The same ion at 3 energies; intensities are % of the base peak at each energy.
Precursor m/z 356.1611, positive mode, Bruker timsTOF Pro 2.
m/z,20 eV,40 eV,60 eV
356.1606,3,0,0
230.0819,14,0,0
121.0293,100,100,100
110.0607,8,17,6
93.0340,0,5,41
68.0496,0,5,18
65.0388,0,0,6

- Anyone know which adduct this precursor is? [M+H]+
- Major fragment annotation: 230.0819 C13H12NO3+, 121.0293 C7H5O2+, 110.0607 C6H8NO+, 93.0340 C6H5O+, 68.0496 C4H6N+
- Anyone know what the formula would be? C19H21N3O4
- Write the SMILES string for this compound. Cc1cc(CN(C)C(=O)c2ccc(OCc3c(C)noc3C)cc2)no1
